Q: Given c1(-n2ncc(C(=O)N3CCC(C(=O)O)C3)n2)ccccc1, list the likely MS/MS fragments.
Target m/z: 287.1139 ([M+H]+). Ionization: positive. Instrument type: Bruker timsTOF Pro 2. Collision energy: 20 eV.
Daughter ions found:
high, > 30 %:
172.0511 [C9H6N3O+]	287.1140 [C14H15N4O3+]
mid, 5–30 %:
98.0608 [C5H8NO+]	269.1036 [C14H13N4O2+]
low, ≤ 5 %:
241.1081 [C13H13N4O+]
CCS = 165.6
